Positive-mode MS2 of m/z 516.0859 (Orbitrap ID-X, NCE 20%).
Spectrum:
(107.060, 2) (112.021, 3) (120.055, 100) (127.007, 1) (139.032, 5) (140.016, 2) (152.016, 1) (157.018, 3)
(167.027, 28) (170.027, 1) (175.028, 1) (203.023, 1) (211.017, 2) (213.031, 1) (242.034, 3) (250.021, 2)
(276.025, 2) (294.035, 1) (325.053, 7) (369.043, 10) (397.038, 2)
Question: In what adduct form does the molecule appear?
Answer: [M]+
Question: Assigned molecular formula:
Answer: C19H18N9O5S2+
Question: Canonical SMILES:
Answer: CON=C(C(=O)NC1C(=O)N2C(C(=O)O)=C(C[n+]3ccn4ncccc43)CSC12)c1nsc(N)n1
Question: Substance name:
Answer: Cefozopran
